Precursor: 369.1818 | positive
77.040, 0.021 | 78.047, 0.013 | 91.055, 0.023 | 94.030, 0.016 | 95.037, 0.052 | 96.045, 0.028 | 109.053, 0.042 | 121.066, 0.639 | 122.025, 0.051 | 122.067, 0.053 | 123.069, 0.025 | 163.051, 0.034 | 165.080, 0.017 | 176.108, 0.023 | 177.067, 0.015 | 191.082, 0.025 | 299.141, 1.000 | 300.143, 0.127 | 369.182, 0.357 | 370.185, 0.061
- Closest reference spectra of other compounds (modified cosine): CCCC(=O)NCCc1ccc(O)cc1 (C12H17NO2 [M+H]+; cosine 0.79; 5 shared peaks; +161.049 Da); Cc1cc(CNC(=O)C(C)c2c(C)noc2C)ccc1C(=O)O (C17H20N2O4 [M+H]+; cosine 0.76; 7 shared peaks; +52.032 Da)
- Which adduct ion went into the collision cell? [M+H]+
- Neutral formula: C21H24N2O4
- Assign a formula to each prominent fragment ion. 299.141 C17H19N2O3+, 121.066 C8H9O+, 95.037 C5H5NO+
- Annotated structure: COc1ccc(CN(C(=O)c2ccnc(OC3CCOC3)c2)C2CC2)cc1
- MS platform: Bruker timsTOF Pro 2
- Which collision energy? 20/40/60 eV combined
- CCS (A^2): 193.1
